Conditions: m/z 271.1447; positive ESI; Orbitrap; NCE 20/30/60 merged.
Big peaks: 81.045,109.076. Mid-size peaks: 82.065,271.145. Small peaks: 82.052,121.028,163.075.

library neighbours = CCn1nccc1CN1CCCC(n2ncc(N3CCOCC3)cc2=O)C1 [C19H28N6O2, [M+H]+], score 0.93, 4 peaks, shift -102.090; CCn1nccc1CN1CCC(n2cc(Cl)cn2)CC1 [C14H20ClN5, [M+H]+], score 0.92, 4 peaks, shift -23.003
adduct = [M+H]+
neutral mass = 270.1368
formula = C16H18N2O2
fragments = 163.075 C10H11O2+; 121.028 C7H5O2+; 109.076 C6H9N2+; 82.052 C4H6N2+; 81.045 C4H5N2+
rdbe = 9
class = Carbonyl compounds
name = ciproxifan
smiles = O=C(c1ccc(OCCCc2cnc[nH]2)cc1)C1CC1
